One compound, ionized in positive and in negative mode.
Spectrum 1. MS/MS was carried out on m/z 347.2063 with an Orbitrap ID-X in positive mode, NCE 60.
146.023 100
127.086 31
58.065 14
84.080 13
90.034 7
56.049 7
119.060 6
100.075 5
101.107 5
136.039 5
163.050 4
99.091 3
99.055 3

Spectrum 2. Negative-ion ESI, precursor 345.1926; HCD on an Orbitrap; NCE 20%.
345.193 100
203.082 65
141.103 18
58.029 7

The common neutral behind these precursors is 346.1990 from 347.2063 as [M+H]+; 346.1999 from 345.1926 as [M-H]-.
Chemical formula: C18H26N4O3. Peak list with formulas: from the [M-H]- precursor, 203.082 C11H11N2O2-, 141.103 C7H13N2O-, 58.029 C2H4NO-. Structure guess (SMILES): CC(=O)N1CCCN(C(=O)Nc2ccc(C(=O)NC(C)C)cc2)CC1.
